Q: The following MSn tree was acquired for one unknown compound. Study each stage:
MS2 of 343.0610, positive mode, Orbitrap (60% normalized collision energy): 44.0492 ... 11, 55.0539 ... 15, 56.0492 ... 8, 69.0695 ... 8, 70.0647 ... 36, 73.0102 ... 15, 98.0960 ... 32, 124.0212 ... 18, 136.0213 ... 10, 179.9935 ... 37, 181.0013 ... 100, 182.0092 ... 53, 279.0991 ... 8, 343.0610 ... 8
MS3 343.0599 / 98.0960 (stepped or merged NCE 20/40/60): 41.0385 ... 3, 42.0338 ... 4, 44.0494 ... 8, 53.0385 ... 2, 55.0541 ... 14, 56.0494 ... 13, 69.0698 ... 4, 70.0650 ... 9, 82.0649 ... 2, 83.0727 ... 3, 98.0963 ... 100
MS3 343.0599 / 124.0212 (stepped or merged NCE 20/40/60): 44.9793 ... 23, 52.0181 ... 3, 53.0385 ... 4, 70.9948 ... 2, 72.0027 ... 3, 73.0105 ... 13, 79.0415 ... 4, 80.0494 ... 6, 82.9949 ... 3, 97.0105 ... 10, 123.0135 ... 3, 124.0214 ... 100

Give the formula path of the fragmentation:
C14H19N2O2S3+, minus C8H7NO2S3 gives C6H12N+
C14H19N2O2S3+, minus C8H13NO2S2 gives C6H6NS+
Q: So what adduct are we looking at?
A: [M+H]+
Q: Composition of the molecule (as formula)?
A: C14H18N2O2S3
Q: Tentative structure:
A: c1(-c2csc(S(=O)(=O)N3CCCCCC3)c2)nc(C)cs1
Q: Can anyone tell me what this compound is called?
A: 1-{[4-(4-METHYL-1,3-THIAZOL-2-YL)THIOPHEN-2-YL]SULFONYL}AZEPANE
